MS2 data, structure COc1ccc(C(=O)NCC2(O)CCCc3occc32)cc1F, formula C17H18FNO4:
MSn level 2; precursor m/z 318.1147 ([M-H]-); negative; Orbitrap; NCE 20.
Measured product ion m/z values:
mass	Relative intensity
318.115	100
300.104	18
182.062	10
135.044	6
224.072	5
